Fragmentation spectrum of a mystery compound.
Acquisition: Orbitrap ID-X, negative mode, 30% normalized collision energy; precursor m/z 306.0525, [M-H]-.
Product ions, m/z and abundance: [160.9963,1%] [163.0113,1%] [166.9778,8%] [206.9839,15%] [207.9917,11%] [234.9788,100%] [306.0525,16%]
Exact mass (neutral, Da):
307.0602
Which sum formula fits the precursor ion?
C11H11F3N3O2S-
Formula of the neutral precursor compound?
C11H12F3N3O2S
Q: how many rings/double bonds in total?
6
Anyone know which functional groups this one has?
amide; thioether; pyrrolidine; pyrimidine; trifluoromethyl
SMILES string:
O=C(CSc1nc(=O)cc(C(F)(F)F)[nH]1)N1CCCC1
